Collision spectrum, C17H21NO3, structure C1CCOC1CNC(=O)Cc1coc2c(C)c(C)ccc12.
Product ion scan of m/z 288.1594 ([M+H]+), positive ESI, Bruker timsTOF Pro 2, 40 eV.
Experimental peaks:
m/z 67.0544 <0.04>(C5H7+) 84.0811 <0.03>(C5H10N+) 85.0650 <0.15>(C5H9O+) 91.0544 <0.06> 102.0915 <0.09>(C5H12NO+) 115.0545 <0.02>(C9H7+) 116.0625 <0.05>(C9H8+) 131.0862 <0.07>(C10H11+) 133.1018 <0.03>(C10H13+) 159.0811 <1.00>(C11H11O+) 187.0759 <0.02>(C12H11O2+)
